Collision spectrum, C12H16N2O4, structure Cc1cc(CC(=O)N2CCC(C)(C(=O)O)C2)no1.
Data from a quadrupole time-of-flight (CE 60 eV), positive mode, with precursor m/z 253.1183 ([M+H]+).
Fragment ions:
**Short (up to 5%)** 112.077 [C6H10NO+], 114.056 [C5H8NO2+], 142.088 [C7H12NO2+]
**Medium (5 to 30%)** 68.050 [C4H6N+], 82.065 [C5H8N+], 96.045 [C5H6NO+]
**Tall (over 30%)** 84.081 [C5H10N+]
